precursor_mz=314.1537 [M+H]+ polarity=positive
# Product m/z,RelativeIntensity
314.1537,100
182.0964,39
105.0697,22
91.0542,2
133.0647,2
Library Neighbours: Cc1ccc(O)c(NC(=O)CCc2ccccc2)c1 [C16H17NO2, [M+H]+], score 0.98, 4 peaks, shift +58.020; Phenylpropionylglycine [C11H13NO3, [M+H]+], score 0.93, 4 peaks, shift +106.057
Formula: C22H19NO
Fragments: 182.0964 C13H12N+; 105.0697 C8H9+
Smiles: O=C(CCc1ccccc1)Nc1ccc2c(c1)Cc1ccccc1-2
Instrument: Orbitrap ID-X
Collision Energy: NCE 20%
